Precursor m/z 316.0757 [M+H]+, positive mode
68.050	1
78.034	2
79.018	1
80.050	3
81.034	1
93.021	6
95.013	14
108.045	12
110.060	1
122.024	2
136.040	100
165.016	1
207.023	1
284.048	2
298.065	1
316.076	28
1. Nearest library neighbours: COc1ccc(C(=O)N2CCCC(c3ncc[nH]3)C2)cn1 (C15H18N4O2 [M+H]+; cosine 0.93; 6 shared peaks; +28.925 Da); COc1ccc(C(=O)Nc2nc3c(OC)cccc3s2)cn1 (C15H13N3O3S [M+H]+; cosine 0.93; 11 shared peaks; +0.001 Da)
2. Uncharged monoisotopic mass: 315.0678
3. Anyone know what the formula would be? C15H13N3O3S
4. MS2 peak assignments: 136.040 C7H6NO2+, 108.045 C6H6NO+, 93.021 C5H3NO+, 80.050 C5H6N+
5. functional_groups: amide, methoxy, benzene ring, pyridine, thiazole
6. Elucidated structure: COc1ccc2nc(NC(=O)c3ccc(OC)nc3)sc2c1
7. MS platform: Bruker timsTOF Pro 2
8. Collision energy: 20/40/60 eV combined
9. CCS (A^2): 171.9
